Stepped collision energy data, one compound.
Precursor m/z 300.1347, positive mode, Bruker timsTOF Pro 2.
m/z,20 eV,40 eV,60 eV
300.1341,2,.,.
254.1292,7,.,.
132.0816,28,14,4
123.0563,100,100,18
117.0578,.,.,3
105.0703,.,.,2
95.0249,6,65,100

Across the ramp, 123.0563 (C6H7N2O+) is the base peak at the low end and 95.0249 (C4H3N2O+) at the high end.
Q: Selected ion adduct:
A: [M+H]+
Q: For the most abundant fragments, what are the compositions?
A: 132.0816 C9H10N+; 123.0563 C6H7N2O+; 95.0249 C4H3N2O+
Q: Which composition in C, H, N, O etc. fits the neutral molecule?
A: C16H17N3O3
Q: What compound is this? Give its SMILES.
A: CCn1cc(C(=O)N2CCc3ccccc3C2C(=O)O)cn1
